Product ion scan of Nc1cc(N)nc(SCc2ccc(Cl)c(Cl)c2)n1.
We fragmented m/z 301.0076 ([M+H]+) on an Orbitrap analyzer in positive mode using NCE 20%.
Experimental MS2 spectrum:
301.008	999	C11H11Cl2N4S+
158.976	512	C7H5Cl2+
265.031	147	C11H10ClN4S+
230.062	48	C11H10N4S+
